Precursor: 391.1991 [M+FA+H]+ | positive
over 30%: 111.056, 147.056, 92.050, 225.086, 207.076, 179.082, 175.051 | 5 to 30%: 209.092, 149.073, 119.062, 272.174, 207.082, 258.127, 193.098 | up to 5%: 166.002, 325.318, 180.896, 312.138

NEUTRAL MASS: 344.1848
CANDIDATE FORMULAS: C18H24N4O3 (+4.4 ppm), C16H26F2N4S (+5.0 ppm), C18H32O2S2 (+5.7 ppm), C10H28N6O5S (+6.3 ppm), C12H29FN4O4S (-8.7 ppm); 41 CHNOPSFCl formulas within 10 ppm
FORMULA: C18H24N4O3
GROUPS: amide, methoxy, pyridine, imidazole
SMILES: COCCN(Cc1cccnc1)C(=O)C1CCOC1c1nccn1C
INSTRUMENT: Bruker timsTOF Pro 2
COLLISION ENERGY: 40 eV
CCS: 189.6
